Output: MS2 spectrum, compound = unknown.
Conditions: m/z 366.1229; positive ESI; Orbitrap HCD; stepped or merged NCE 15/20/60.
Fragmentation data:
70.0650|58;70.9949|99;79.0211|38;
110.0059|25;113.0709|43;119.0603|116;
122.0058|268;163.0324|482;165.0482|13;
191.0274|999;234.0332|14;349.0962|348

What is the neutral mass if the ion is [M+H]+? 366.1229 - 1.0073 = 365.1156 Da.
56 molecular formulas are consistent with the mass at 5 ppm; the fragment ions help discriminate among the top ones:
C15H19N5O4S -0.4 ppm, 100%
C14H21ClFN3O5 +0.7 ppm, 83%
C13H21FN3O6P +1.2 ppm, 83%
With C15H19N5O4S, the peak at m/z 110.0059 becomes C5H4NS+; with C14H21ClFN3O5 it stays unassigned.
Fragment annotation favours C15H19N5O4S, with a -0.4 ppm error and RDBE of 9.
Fragment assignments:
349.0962 C15H17N4O4S+, loss of ammonia (H3N)
191.0274 C9H7N2OS+, loss of C6H13N3O3
163.0324 C8H7N2S+, loss of C7H13N3O4
113.0709 C5H9N2O+, loss of C10H11N3O3S
70.0650 C4H8N+, loss of C11H12N4O4S
These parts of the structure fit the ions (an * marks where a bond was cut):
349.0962 *C(=O)NCCCC(NC(=O)c1sc(-n2cccc2)nc1C)C(=O)O
191.0274 *C(=O)c1sc(-n2cccc2)nc1C
163.0324 *c1sc(-n2cccc2)nc1C
113.0709 *C(*)CCCNC(N)=O
Top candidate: EiM08-09953, C15H19N5O4S, SMILES C(CCCNC(N)=O)(NC(=O)c1sc(-n2cccc2)nc1C)C(=O)O
